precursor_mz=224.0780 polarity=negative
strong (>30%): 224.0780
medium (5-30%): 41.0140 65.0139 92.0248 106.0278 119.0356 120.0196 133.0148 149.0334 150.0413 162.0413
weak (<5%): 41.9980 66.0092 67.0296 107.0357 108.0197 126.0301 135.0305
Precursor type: [M-H]-. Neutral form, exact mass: 225.0862. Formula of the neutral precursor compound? C8H11N5O3. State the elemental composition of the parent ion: C8H10N5O3-. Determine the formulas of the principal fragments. 150.0413 C5H4N5O-, 119.0356 C5H3N4-, 106.0278 C4H2N4-. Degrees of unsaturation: 6. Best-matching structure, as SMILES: Nc1nc(=O)c2ncn(COCCO)c2[nH]1. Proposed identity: acyclovir. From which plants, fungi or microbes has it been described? Epicoccum nigrum. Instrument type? Orbitrap ID-X. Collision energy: merged NCE 20/45/60.
